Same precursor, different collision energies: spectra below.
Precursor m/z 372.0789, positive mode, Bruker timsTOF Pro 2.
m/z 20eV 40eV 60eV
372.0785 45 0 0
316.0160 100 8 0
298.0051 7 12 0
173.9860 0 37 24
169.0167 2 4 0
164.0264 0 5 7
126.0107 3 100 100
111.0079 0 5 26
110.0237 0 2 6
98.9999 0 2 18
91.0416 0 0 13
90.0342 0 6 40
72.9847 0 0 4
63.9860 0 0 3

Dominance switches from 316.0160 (C11H11ClN3O4S+) to 126.0107 (C6H5ClN+) across the collision energy range.
{"adduct": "[M+H]+", "fragments": "316.0160 C11H11ClN3O4S+; 298.0051 C11H9ClN3O3S+; 173.9860 C5H4NO4S+; 126.0107 C6H5ClN+; 91.0416 C6H5N+; 90.0342 C6H4N+", "formula": "C15H18ClN3O4S", "smiles": "CC(C)(C)NS(=O)(=O)c1ccc(C(=O)NCc2ncccc2Cl)o1"}
